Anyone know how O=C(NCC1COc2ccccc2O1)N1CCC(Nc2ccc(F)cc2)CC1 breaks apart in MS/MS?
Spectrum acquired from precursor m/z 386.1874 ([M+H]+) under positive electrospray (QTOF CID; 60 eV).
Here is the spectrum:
67.054 58
84.081 275
95.029 158
109.045 50
110.055 67
122.040 999
124.057 69
130.065 51
135.048 157
136.056 236
137.064 368
147.044 40
148.056 88
150.072 628
176.087 65
193.077 531
CCS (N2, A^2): 181.1
